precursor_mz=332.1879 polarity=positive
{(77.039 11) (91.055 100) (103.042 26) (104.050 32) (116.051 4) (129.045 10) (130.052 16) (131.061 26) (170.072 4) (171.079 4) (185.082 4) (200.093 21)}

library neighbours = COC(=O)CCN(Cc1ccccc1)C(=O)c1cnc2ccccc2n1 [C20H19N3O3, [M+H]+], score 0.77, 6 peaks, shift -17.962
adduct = [M+H]+
formula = C20H21N5
fragments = 200.093 C10H10N5+, 104.050 C7H6N+, 103.042 C7H5N+, 91.055 C7H7+, 77.039 C6H5+
groups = benzene ring
name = 3-methyl-N-(1-phenylbutyl)-[1,2,4]triazolo[3,4-a]phthalazin-6-amine
smiles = CCCC(Nc1nn2c(C)nnc2c2ccccc12)c1ccccc1
instrument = Bruker timsTOF Pro 2
collision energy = 60 eV
ccs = 183.8
